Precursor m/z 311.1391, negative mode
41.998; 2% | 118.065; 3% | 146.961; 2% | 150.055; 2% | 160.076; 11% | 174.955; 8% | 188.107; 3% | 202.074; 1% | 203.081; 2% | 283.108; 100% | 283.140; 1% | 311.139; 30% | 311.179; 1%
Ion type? [M-H]-. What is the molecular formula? C18H20N2O3. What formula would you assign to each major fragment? 283.108 C16H15N2O3-; 188.107 C12H14NO-; 160.076 C10H10NO-; 118.065 C8H8N-. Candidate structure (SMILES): c1coc(CNC(=O)C2(c3ccc(NC(C)=O)cc3)CCC2)c1. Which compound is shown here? 1-(4-ACETAMIDOPHENYL)-N-[(FURAN-2-YL)METHYL]CYCLOBUTANE-1-CARBOXAMIDE. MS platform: Orbitrap ID-X. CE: 30% (normalized).
